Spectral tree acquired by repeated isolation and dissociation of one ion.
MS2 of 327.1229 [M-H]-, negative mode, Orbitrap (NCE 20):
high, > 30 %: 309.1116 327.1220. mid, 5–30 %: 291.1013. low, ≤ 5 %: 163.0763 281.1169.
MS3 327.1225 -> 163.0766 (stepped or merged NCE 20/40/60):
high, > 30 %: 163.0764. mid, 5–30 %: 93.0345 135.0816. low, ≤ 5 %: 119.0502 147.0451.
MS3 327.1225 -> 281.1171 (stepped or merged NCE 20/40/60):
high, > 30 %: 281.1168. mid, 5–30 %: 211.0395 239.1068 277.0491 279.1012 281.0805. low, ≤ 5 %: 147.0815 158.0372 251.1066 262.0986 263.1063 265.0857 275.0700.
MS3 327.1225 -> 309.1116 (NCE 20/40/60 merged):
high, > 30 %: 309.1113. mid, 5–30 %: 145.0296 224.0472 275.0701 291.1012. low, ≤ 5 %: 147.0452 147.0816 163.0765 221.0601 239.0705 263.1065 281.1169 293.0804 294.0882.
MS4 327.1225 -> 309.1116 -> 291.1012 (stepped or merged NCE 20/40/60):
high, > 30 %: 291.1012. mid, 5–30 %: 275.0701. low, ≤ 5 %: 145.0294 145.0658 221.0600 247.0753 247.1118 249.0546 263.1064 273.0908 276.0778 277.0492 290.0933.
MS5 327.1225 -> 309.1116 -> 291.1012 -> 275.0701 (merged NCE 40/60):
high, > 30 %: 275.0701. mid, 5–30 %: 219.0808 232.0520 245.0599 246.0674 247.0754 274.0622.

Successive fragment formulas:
C19H19O5- -(C9H8O3)-> C10H11O2-
C19H19O5- -(CH2O2)-> C18H17O3-
C19H19O5- -(H2O)-> C19H17O4- -(H2O)-> C19H15O3- -(CH4)-> C18H11O3-
formula: C19H20O5
smiles: CC1CC(=O)C2=C(CCC3(O)C2C(=O)c2cccc(O)c2C3O)C1
name: Panglimycin C
